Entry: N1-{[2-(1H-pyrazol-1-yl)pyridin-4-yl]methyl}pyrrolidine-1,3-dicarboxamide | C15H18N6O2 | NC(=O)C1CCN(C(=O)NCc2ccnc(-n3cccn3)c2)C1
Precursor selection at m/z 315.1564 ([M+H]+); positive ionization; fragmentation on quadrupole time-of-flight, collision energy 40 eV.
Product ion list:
- ABUNDANT, over 30%: 98.061 [C5H8NO+],124.040 [C6H6NO2+],201.078 [C10H9N4O+]
- LESS ABUNDANT, 5 to 30%: 70.066 [C4H8N+],86.061 [C4H8NO+],96.045 [C5H6NO+],115.087 [C5H11N2O+],117.058,133.040 [C7H5N2O+],158.072 [C9H8N3+],159.078
- LOW ABUNDANCE, up to 5%: 68.051 [C4H6N+],69.034 [C4H5O+],131.061,131.073,175.099 [C9H11N4+]
CCS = 169.8
